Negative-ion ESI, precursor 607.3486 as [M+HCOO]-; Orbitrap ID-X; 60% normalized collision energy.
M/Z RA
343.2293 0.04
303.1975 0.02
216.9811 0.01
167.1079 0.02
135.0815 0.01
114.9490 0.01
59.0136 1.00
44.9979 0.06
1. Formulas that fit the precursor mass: C32H50O8 (-0.3 ppm), C24H45F3N10S (+0.4 ppm), C28H55ClF3O3P (-4.5 ppm), C29H55Cl2F3O2 (-4.8 ppm); 93 CHNOPSFCl formulas within 5 ppm
2. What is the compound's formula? C32H50O8
3. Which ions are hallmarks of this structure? 59.0136 = acetate or sugar cross-ring ion
4. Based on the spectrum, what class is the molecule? Steroids and steroid derivatives / Cucurbitacins
5. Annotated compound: Cucurbitacin IIa
6. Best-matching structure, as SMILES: CC(=O)OC(C)(C)CCC(=O)C(C)(O)C1C(O)CC2(C)C3CC=C4C(CC(O)C(O)C4(C)C)C3(C)C(=O)CC12C
